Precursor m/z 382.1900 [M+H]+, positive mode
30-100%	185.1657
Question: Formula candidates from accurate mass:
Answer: C15H29F2N5S2 (-1.4 ppm), C19H28ClN3O3 (+2.1 ppm), C17H33ClNO4P (-2.2 ppm), C18H28N3O4P (+2.6 ppm), C19H31Cl2F2N (+6.7 ppm); 63 CHNOPSFCl formulas within 10 ppm
Question: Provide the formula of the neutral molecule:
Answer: C19H28ClN3O3
Question: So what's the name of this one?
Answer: (2S)-N-[(5-chloro-2-methoxyphenyl)methyl]-2-methyl-4-(oxan-4-yl)piperazine-1-carboxamide
Question: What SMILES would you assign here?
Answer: COc1ccc(Cl)cc1CNC(=O)N1CCN(C2CCOCC2)CC1C
Question: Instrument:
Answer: Bruker timsTOF Pro 2
Question: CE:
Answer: 20 eV
Question: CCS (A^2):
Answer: 269.9
